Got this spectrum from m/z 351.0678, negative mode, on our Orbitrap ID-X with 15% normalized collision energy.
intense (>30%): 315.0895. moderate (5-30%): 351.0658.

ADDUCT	[M+Cl]-
NEUTRAL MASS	316.0979
FORMULA	C17H17ClN2O2
FRAGMENTS	315.0895 C17H16ClN2O2-
GROUPS	amide, benzene ring, aryl chloride
SMILES	CC(NC(=O)CNC(=O)c1cccc(Cl)c1)c1ccccc1
